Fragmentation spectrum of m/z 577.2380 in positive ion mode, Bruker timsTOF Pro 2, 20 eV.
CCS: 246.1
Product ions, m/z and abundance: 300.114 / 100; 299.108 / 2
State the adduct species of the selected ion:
[2M+Na]+
What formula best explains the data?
C14H19N3OS
Formula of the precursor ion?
C28H38N6NaO2S2+
Assigned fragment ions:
300.114 C14H19N3NaOS+
